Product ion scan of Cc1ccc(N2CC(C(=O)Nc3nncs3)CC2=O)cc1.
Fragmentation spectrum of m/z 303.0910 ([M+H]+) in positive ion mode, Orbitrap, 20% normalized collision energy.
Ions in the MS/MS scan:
120.080:999[C8H10N+] 184.018:336[C6H6N3O2S+] 202.086:64[C12H12NO2+] 303.092:54[C14H15N4O2S+] 156.022:39[C5H6N3OS+] 225.010:32
